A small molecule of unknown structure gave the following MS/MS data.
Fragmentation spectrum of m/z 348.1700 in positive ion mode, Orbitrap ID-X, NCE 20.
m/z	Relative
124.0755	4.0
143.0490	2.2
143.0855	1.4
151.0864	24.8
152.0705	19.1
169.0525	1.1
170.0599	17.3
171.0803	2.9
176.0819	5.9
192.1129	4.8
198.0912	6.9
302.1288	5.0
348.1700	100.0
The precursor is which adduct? [M+H]+
Give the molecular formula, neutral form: C21H21N3O2
Identify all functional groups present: amide, benzene ring, pyridine
Structure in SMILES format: CCOc1ccc2ccccc2c1C=NNC(=O)c1ccc(CC)cn1
